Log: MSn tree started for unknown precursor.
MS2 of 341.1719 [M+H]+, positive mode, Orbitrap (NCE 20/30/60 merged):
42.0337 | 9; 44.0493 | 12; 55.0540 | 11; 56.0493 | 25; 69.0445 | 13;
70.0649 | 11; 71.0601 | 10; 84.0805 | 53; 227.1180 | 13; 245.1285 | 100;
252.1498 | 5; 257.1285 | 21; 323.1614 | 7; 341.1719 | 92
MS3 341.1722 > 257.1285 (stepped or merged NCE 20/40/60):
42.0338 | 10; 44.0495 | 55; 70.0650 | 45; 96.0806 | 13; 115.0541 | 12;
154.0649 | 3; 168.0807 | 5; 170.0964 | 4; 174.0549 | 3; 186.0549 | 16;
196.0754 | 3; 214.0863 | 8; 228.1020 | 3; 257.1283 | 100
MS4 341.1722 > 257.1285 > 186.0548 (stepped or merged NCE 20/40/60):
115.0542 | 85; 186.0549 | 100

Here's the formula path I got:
C17H21N6O2+ -(C2H4N4)-> C15H17N2O2+ -(C4H9N)-> C11H8NO2+
1. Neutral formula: C17H20N6O2
2. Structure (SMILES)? Cn1nnc(CN2CCC(c3c[nH]c4ccc(C(=O)O)cc34)CC2)n1
